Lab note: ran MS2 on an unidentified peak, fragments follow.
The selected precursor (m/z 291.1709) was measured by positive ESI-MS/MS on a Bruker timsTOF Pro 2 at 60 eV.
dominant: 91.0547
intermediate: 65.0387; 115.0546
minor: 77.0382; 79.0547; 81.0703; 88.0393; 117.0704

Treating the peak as [M+H]+ leaves a neutral of 291.1709 - 1.0073 = 290.1636 Da.
Accurate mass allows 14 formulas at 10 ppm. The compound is C16H22N2O3 (+2.0 ppm, 7 rings plus double bonds).
The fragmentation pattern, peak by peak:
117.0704 C9H9+, loss of C7H14N2O3
115.0546 C9H7+, loss of C7H16N2O3
91.0547 C7H7+, loss of C9H16N2O3; benzyl/tropylium
65.0387 C5H5+, loss of C11H18N2O3
Each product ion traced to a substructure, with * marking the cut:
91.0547 *Cc1ccccc1
Formula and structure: C16H22N2O3; COC(=O)NCC(=O)NCC1(Cc2ccccc2)CCC1
